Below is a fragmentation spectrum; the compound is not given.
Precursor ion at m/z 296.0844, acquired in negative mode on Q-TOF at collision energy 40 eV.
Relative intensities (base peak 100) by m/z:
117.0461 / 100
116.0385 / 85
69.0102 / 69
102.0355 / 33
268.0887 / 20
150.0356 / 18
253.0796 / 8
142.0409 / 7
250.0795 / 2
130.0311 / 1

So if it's [M-H]-, the molecule itself is 296.0844 + 1.0073 = 297.0917 Da.
Elemental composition C16H12FN3O2 (+1.1 ppm, RDBE 12), picked from 35 formulas within 10 ppm.
Reading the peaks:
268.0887 C15H11FN3O-, loss of carbon monoxide (CO)
150.0356 C8H5FNO-, loss of C8H6N2O
142.0409 C8H4N3-, loss of C8H7FO2
117.0461 C7H5N2-, loss of C9H6FNO2
116.0385 C7H4N2-, loss of C9H7FNO2
69.0102 C2HN2O-, loss of C14H10FNO
Likely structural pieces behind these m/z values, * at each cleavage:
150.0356 *C(=O)Nc1cc(F)ccc1C
69.0102 *c1ncon1
Solution: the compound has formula C16H12FN3O2 and SMILES Cc1ccc(F)cc1NC(=O)c1cccc(-c2ncon2)c1.
